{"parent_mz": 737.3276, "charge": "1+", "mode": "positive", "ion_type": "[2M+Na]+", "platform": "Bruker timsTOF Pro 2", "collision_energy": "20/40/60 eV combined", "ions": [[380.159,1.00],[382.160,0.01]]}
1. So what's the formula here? C19H23N3O4
